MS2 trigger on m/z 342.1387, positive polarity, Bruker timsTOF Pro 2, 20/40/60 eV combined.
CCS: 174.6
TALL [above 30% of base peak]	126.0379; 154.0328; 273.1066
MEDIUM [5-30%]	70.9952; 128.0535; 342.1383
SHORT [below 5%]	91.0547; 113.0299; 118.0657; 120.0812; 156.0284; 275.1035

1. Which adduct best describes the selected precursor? [M+H]+
2. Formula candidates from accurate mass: C17H19N5OS (+1.1 ppm), C14H26ClFNO3P (-2.5 ppm), C15H26Cl2FNO2 (-3.0 ppm), C11H22Cl2FN7 (+4.8 ppm), C10H21F5N3O2P (+6.7 ppm); 54 CHNOPSFCl formulas within 10 ppm
3. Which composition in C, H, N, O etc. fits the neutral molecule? C17H19N5OS
4. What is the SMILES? c1ncn(Cc2ccc(CNC(=O)c3sc(CC)nc3C)cc2)n1
5. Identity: 2-ethyl-4-methyl-N-({4-[(1H-1,2,4-triazol-1-yl)methyl]phenyl}methyl)-1,3-thiazole-5-carboxamide
